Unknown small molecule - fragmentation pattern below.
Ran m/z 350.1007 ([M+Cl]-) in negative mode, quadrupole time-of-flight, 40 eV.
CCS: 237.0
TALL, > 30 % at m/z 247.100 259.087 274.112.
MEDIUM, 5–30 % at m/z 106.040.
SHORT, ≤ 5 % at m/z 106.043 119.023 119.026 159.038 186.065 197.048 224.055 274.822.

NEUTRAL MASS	315.1307
PRECURSOR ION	C13H16ClF3N5O-
FRAGMENTS	274.112 C13H13FN5O-, 259.087 C12H10FN5O-, 106.040 C5H4N3-
FORMULA	C13H16F3N5O
RDBE	7
GROUPS	amide, pyrazole, trifluoromethyl
SMILES	Cc1cc(C(=O)NC(c2c(C)nn(C)c2C)C(F)(F)F)[nH]n1
